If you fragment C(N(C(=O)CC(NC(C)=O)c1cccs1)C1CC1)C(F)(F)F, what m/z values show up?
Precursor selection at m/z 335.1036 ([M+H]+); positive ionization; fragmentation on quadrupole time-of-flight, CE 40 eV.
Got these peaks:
mz,intensity,formula
137.006,100,C7H5OS+
112.021,66,C5H6NS+
135.027,42,
234.056,39,C10H11F3NS+
123.026,32,C7H7S+
112.037,22,C3H5F3N+
166.047,21,C6H7F3NO+
109.011,21,C6H5S+
CCS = 170.3
